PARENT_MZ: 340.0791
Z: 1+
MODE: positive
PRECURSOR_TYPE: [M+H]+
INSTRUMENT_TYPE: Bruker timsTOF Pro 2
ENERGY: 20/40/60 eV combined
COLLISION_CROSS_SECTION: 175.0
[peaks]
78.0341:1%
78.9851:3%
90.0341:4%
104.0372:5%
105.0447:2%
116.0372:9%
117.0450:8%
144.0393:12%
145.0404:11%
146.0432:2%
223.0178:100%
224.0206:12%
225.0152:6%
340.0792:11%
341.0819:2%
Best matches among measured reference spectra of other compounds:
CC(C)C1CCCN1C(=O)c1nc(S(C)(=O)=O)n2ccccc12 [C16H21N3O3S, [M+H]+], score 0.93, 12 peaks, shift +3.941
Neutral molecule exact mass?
339.0711
Neutral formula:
C14H17N3O3S2
Product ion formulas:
223.0178 C9H7N2O3S+; 145.0404 C8H5N2O+; 117.0450 C7H5N2+; 116.0372 C7H4N2+; 78.9851 CH3O2S+
Present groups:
amide, sulfone, thioether, pyridine, imidazole
Molecular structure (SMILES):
CS(=O)(=O)c1nc(C(=O)N2CCCSCC2)c2ccccn12
Substance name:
4-{3-methanesulfonylimidazo[1,5-a]pyridine-1-carbonyl}-1,4-thiazepane
